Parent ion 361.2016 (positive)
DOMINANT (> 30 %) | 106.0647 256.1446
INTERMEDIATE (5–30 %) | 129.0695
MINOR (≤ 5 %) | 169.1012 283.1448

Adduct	[M+H]+
Neutral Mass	360.1950
Candidate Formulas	C22H24N4O (-1.9 ppm), C15H21FN10 (+2.4 ppm), C19H30F2O2S (+2.4 ppm), C11H26F2N6O5 (+2.9 ppm); 25 CHNOPSFCl formulas within 5 ppm
Formula	C22H24N4O
Fragments	256.1446 C15H18N3O+; 129.0695 C10H9+; 106.0647 C7H8N+
Rdbe	13
Groups	amide; benzene ring; pyridine; pyrazole
Smiles	C(=O)(Nc1ccn(CCc2ccncc2)n1)C1(c2ccccc2C)CCC1
Instrument	Orbitrap ID-X
Collision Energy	NCE 20%
